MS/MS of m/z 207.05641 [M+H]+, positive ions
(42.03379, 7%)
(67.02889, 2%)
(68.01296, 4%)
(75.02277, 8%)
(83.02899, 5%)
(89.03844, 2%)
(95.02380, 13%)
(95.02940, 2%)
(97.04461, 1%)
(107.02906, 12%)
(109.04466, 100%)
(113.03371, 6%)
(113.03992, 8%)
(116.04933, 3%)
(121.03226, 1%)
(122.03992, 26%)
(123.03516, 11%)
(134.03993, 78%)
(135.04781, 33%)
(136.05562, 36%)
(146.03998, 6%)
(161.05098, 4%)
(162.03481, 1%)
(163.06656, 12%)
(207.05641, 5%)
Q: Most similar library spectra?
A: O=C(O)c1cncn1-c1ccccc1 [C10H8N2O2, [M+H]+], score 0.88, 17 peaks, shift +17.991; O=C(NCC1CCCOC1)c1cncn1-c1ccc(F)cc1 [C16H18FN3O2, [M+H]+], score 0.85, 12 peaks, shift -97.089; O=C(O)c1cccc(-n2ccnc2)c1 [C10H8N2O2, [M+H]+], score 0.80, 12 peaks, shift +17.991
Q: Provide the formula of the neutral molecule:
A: C10H7FN2O2
Q: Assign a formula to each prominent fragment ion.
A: 163.06656 C9H8FN2+, 161.05098 C9H6FN2+, 146.03998 C9H5FN+, 109.04466 C7H6F+, 95.02380 C4H3N2O+, 75.02277 C6H3+
Q: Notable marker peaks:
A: 109.04466 = fluorobenzyl
Q: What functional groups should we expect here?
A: carboxylic acid; benzene ring; imidazole; aryl fluoride
Q: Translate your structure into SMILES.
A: O=C(O)c1cncn1-c1ccc(F)cc1
Q: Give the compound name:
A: 1-(4-fluorophenyl)-1H-imidazole-5-carboxylic acid
Q: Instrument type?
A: Orbitrap ID-X
Q: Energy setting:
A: NCE 60
